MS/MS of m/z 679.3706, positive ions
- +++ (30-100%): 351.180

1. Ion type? [2M+Na]+
2. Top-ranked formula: C18H24N4O2
3. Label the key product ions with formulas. 351.180 C18H24N4NaO2+
4. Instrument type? Bruker timsTOF Pro 2
5. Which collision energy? 20 eV
6. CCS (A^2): 268.6
